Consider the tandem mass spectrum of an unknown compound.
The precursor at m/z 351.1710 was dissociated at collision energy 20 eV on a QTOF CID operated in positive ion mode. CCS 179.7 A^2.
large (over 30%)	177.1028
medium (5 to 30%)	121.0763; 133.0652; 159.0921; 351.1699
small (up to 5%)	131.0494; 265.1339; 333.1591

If [M+H]+ is correct, the neutral compound is 351.1710 - 1.0073 = 350.1637 Da.
Within 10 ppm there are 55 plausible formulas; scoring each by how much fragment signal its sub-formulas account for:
C21H22N2O3 +1.9 ppm, 100%
C16H23ClN6O +4.4 ppm, 100%
C15H23N6O2P +4.9 ppm, 100%
C14H19FN8O2 +6.3 ppm, 100%
Candidate C21H22N2O3 preferred (+1.9 ppm, RDBE 12); candidates such as C16H23ClN6O achieve the same coverage only with more heteroatom kinds.
Subformula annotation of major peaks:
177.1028 C10H13N2O+, loss of C11H10O2
159.0921 C10H11N2+, loss of C11H12O3
133.0652 C9H9O+, loss of C12H14N2O2
121.0763 C7H9N2+, loss of C14H14O3
These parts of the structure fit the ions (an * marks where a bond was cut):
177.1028 *N1CC(C)C(=O)Nc2ccccc21
133.0652 *C1CCOc2ccccc21
Record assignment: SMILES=CC1CN(C(=O)CC2CCOc3ccccc32)c2ccccc2NC1=O; formula=C21H22N2O3
